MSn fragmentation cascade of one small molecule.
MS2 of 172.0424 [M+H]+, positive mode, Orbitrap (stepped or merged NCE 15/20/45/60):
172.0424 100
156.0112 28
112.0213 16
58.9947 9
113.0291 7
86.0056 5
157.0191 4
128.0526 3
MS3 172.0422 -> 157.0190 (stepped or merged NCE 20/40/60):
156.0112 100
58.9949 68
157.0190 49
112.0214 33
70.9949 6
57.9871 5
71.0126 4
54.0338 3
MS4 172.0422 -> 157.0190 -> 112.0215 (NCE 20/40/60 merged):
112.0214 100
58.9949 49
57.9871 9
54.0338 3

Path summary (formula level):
C7H10NO2S+ -(CH3)-> C6H7NO2S+ -(CHO2)-> C5H6NS+
1. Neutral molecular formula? C7H9NO2S
2. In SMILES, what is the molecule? CC(C)c1ncc(C(=O)O)s1
